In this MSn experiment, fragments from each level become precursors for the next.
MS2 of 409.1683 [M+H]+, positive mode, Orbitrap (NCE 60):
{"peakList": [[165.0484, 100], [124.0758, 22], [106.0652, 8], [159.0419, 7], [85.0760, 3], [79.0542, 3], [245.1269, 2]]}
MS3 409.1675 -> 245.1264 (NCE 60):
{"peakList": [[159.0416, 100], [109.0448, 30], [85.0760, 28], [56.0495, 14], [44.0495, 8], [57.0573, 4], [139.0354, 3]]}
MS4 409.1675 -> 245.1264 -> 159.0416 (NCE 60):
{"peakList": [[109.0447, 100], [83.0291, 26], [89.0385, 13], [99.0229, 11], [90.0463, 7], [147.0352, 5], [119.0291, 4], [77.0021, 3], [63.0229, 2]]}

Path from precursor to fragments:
C20H24F3N4S+ -(C8H8N2S)-> C12H16F3N2+ -(C4H10N2)-> C8H6F3+
{"formula": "C20H23F3N4S", "smiles": "c1cc(C(F)(F)F)ccc1CN1CCN(C(=S)Nc2cc(C)cc(C)n2)CC1"}
